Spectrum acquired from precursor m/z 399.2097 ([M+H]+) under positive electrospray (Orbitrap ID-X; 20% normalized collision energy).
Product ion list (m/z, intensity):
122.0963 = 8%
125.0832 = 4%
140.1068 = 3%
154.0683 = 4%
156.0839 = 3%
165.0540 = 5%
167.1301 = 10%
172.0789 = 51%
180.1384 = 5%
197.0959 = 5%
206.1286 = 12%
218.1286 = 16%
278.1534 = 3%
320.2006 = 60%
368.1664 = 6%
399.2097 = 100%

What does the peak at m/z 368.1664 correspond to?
C22H26NO2S+
What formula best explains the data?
C23H30N2O2S
Which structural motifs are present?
amide; benzene ring; pyrrolidine
Which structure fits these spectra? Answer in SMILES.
CN=S1(=O)CCCC2(CCCN2C(=O)CCCc2ccc3ccccc3c2)C1
